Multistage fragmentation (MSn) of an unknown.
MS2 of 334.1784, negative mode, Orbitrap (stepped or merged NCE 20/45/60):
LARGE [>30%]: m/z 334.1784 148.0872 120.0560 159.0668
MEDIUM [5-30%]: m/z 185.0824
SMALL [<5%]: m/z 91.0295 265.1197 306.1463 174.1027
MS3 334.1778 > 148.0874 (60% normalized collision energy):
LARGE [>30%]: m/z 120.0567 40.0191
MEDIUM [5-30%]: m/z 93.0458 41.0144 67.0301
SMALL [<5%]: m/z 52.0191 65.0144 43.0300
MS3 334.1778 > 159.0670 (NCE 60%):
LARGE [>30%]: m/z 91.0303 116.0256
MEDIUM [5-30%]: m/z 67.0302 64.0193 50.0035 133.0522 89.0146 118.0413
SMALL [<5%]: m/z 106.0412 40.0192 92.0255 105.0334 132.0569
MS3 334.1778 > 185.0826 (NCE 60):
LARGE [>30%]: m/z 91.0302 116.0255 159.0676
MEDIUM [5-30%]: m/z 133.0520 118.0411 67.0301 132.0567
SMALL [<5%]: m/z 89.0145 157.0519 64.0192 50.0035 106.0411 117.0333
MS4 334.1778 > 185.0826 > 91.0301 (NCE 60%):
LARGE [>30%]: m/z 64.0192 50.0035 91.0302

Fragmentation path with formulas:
C18H20N7- -(C10H10N4)-> C8H10N3-
C18H20N7- -(C10H13N3)-> C8H7N4-
C18H20N7- -(C8H11N3)-> C10H9N4- -(C5H6N2)-> C5H3N2-
- Give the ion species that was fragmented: [M-H]-
- Give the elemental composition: C18H21N7
- Structure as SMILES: c1nc(C2CCC2)cc(N2CCN(c3ncnc4cc[nH]c34)CC2)n1
